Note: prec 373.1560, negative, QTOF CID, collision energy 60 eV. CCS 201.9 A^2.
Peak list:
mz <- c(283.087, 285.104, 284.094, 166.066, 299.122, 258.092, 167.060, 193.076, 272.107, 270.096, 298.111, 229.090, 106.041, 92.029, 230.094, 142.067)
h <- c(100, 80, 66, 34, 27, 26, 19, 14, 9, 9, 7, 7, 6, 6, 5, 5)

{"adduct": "[M-H]-", "candidate_formulas": "C23H22N2O3 (+0.6 ppm), C18H28FO5P (-6.8 ppm), C12H22N8O6 (-7.9 ppm); 90 CHNOPSFCl formulas within 10 ppm", "formula": "C23H22N2O3", "fragments": "299.122 C20H15N2O-, 285.104 C19H13N2O-, 284.094 C19H12N2O-, 283.087 C19H11N2O-, 258.092 C18H12NO-, 193.076 C13H9N2-, 167.060 C11H7N2-, 166.066 C12H8N-", "smiles": "CCN1CC(=Cc2cccc(OC)c2)c2nc3ccccc3c(C(=O)O)c2C1", "name": "2-ethyl-4-[(3-methoxyphenyl)methylidene]-1H,2H,3H,4H-benzo[b]1,6-naphthyridine-10-carboxylic acid"}
